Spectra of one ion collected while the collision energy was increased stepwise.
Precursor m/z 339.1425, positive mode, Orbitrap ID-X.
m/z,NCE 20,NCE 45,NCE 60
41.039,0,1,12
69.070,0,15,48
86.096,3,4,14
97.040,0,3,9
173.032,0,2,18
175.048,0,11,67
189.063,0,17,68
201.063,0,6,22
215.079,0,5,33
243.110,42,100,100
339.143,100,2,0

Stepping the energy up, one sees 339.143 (C16H18F3N4O+) lose its lead to 243.110 (C12H14F3N2+).
Adduct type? [M+H]+. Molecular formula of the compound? C16H17F3N4O. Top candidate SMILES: FC(F)(F)c1cc(N2CCC(COc3cnccn3)CC2)ccn1. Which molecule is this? 2-({1-[2-(trifluoromethyl)pyridin-4-yl]piperidin-4-yl}methoxy)pyrazine.
